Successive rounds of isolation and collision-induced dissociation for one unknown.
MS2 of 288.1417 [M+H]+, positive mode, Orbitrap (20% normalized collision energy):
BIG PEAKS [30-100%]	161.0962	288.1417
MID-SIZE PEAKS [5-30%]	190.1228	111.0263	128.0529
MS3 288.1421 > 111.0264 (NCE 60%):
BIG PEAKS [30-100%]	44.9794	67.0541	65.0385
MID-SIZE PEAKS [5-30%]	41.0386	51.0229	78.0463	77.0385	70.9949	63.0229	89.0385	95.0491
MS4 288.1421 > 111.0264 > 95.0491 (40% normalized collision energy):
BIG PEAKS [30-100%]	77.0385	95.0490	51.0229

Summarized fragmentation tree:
C17H22NOS+ -(C11H15NO)-> C6H7S+
{"formula": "C17H21NOS", "smiles": "COc1cccc2c1CCC(NCCc1cccs1)C2"}
